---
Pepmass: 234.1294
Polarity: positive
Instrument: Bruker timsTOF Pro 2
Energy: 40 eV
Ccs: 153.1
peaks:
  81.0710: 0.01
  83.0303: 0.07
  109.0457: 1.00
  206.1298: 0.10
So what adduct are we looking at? [M+H-NH3]+
Give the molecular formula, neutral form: C14H19FN2O
Please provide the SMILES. NC1CCCC(C(=O)NCc2cccc(F)c2)C1
